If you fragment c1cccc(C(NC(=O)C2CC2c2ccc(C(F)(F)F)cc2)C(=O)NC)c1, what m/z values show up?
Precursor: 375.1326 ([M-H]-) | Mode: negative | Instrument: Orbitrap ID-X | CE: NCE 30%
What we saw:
[41.998  307 CNO-; 70.030  182 C3H4NO-; 104.051  92 C7H6N-; 145.027  76 C7H4F3-; 159.043  999 C8H6F3-; 172.077  237; 185.059  166 C10H8F3-; 187.038  67; 188.060  58 C10H8N2O2-; 213.054  90 C11H8F3O-; 298.106  99; 318.113  803 C18H15F3NO-]
